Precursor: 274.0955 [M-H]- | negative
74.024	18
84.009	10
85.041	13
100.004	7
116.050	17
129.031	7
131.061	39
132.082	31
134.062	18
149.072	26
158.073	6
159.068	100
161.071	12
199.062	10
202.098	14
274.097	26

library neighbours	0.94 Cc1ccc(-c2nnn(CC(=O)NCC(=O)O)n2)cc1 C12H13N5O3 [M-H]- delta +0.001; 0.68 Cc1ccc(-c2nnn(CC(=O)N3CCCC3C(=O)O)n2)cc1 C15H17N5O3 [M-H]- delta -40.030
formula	C12H13N5O3
fragments	199.062 C10H7N4O-, 159.068 C8H7N4-, 158.073 C9H8N3-, 100.004 C3H2NO3-, 84.009 C3H2NO2-, 74.024 C2H4NO2-
neutral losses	C2H5NO2 (glycine) to 199.062
rdbe	9
smiles	Cc1ccccc1-c1nnn(CC(=O)NCC(=O)O)n1
name	2-{2-[5-(2-methylphenyl)-2H-1,2,3,4-tetrazol-2-yl]acetamido}acetic acid
instrument	Bruker timsTOF Pro 2
collision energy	20/40/60 eV combined
ccs	168.6
